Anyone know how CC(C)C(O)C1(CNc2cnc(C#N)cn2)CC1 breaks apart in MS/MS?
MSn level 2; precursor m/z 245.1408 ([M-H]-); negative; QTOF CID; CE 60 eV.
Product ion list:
{119.036, 100%} [C5H3N4-] {117.021, 35%} [C5HN4-] {105.033, 2%} {92.026, 99%} [C4H2N3-] {90.010, 11%} [C4N3-] {65.015, 38%} {64.007, 4%}
Collision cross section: 160.2
